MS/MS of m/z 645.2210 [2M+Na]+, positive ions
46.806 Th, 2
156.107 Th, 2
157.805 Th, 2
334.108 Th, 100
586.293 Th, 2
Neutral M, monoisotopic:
311.1169
Formula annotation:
C15H18FNO5
Which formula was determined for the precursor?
C30H36F2N2NaO10+
MS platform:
Bruker timsTOF Pro 2
CE:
20 eV
CCS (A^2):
231.9
